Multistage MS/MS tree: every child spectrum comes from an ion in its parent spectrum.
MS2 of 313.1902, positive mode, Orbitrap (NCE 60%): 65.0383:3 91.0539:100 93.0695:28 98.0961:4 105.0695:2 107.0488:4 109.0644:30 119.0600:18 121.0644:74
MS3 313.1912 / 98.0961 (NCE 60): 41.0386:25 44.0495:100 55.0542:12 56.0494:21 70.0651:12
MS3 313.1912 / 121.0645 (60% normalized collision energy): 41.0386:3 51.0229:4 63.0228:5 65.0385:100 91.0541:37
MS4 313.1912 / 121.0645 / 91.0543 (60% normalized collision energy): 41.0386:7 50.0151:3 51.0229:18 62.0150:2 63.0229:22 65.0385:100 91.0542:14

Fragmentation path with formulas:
C19H25N2O2+, minus C13H13NO2 gives C6H12N+
C19H25N2O2+, minus C11H16N2O gives C8H9O+, minus CH2O gives C7H7+
adduct	[M+H]+
formula	C19H24N2O2
smiles	COc1ccccc1CN1CCCC(COc2ccncc2)C1
